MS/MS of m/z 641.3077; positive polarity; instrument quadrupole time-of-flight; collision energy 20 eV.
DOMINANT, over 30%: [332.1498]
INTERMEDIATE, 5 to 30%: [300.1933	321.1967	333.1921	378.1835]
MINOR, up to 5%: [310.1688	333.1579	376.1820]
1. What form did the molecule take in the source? [2M+Na]+
2. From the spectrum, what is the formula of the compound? C17H19N5O
